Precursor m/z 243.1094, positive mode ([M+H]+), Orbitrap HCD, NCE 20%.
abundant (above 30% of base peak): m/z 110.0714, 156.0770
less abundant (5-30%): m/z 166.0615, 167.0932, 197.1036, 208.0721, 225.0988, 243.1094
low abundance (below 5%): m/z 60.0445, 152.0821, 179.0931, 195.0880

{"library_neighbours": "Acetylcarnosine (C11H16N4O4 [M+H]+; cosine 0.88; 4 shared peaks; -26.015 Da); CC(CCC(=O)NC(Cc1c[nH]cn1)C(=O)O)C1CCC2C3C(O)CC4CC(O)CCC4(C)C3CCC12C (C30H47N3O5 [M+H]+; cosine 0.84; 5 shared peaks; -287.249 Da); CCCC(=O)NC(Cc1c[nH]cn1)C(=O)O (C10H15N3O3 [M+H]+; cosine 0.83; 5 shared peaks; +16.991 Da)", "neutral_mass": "242.1015", "formula": "C9H14N4O4", "diagnostic_ions": "110.0714 = histidine immonium", "name": "Ser-His", "smiles": "C(Cc1cnc[nH]1)(NC(=O)C(N)CO)C(=O)O"}
